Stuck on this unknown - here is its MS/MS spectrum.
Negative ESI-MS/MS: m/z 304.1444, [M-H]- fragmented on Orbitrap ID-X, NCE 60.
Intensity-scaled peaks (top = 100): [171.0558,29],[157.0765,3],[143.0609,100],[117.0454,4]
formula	C19H19N3O
smiles	Cc1cccc(N2CC(c3nc4ccccc4[nH]3)CC2=O)c1C
